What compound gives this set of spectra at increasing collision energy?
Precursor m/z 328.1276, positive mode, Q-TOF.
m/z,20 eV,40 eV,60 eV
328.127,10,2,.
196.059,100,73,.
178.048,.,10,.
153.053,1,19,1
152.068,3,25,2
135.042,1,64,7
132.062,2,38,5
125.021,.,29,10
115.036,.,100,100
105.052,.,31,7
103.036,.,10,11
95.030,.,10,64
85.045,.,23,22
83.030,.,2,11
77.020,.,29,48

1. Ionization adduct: [M+H]+
2. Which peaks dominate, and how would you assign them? 153.053 C6H8F3O+; 152.068 C6H9F3N+; 135.042 C6H6F3+; 132.062 C6H8F2N+; 125.021 C4H4F3O+; 115.036 C6H5F2+; 105.052 C5H7F2+; 103.036 C5H5F2+
3. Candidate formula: C15H16F3N3O2
4. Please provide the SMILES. Cc1ccc(-c2noc(N3CCC(O)(C(F)(F)F)CC3)n2)cc1
